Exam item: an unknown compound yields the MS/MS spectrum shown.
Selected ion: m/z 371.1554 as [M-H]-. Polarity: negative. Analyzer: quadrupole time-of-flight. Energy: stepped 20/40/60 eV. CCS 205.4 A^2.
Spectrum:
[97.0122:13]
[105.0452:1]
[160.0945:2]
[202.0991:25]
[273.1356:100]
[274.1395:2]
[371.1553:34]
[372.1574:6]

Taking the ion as [M-H]-, the neutral mass is 371.1554 + 1.0073 = 372.1627 Da.
Of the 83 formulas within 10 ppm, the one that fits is C19H24N4O2S (+1.8 ppm, RDBE 10).
Fragment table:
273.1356 C14H17N4O2-, loss of C5H6S
202.0991 C11H12N3O-, loss of C8H11NOS
97.0122 C5H5S-, loss of C14H18N4O2
Fragments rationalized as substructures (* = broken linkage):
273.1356 *C(=O)NC1CCN(c2ccc(C(=O)NCC)cn2)CC1
97.0122 *c1ccc(C)s1
Compound: C(C)NC(=O)c1ccc(N2CCC(NC(=O)c3ccc(C)s3)CC2)nc1; Formula: C19H24N4O2S
